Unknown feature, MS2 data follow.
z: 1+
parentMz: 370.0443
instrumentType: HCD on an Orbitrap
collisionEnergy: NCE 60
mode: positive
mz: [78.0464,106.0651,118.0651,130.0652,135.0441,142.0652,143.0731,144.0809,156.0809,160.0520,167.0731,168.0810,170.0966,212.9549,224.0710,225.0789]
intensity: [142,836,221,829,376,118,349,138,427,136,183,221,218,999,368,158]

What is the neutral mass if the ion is [M+H]+? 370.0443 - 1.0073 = 369.0370 Da.
The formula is C19H16BrNO2 (+1.6 ppm, RDBE 12).
Explained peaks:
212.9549 C8H6BrO2+, loss of C11H11N
156.0809 C11H10N+, loss of C8H7BrO2
135.0441 C8H7O2+, loss of C11H10BrN
130.0652 C9H8N+, loss of C10H9BrO2
106.0651 C7H8N+, loss of C12H9BrO2
Structural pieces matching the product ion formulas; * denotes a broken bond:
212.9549 *C(*)c1cc2c(cc1Br)OCO2
156.0809 *Nc1ccccc1C1C=CCC1*
Confirmed: c1(Br)cc2c(cc1C1Nc3ccccc3C3C=CCC31)OCO2 (C19H16BrNO2).
Structural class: Organoheterocyclic compounds > Quinolines and derivatives > Hydroquinolines
